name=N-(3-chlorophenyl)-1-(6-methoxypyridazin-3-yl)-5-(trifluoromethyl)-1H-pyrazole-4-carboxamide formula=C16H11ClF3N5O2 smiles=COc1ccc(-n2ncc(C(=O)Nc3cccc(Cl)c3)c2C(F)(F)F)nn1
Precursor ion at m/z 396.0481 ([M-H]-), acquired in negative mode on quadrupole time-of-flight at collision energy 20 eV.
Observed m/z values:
# Intense
243.0509 / 269.0287 / 396.0489 [C16H10ClF3N5O2-]
# Moderate
158.0234 / 173.0080 / 173.0471 [C8H5N4O-] / 189.0217 / 212.0099 / 216.0391 / 223.0433 [C9H5F2N4O-] / 226.0240 / 239.0208
